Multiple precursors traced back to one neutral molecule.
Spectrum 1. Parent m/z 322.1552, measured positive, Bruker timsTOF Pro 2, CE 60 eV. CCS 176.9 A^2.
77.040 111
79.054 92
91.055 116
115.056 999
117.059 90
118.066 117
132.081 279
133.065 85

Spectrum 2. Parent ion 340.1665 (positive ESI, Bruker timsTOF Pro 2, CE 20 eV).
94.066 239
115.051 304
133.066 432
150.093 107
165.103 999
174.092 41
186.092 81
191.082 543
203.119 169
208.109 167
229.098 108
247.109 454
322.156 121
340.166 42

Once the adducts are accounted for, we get 339.1585 from 322.1552 as [M+H-H2O]+, 339.1592 from 340.1665 as [M+H]+.
- Molecular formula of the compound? C19H21N3O3
- Identify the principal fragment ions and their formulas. from the [M+H]+ precursor, 247.109 C13H15N2O3+, 191.082 C10H11N2O2+, 165.103 C9H13N2O+, 133.066 C9H9O+, 115.051 C4H7N2O2+
- Compound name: 3-({[(1R,2S)-2-hydroxy-2,3-dihydro-1H-inden-1-yl]carbamoyl}amino)-N-phenylpropanamide
- Annotation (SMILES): O=C(CCNC(=O)NC1c2ccccc2CC1O)Nc1ccccc1
